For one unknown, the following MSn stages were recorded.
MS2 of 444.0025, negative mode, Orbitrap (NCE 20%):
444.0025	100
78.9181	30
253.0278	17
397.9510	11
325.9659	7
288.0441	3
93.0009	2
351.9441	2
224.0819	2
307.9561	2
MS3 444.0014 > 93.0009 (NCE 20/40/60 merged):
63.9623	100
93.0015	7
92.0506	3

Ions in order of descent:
C19H15BrN3O3S- -(C17H10BrN3O)-> C2H5O2S-
1. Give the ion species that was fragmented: [M-H]-
2. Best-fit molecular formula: C19H16BrN3O3S
3. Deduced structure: CCS(=O)(=O)c1ccc(-c2ccc(NC(=O)c3ccccc3Br)cc2)nn1
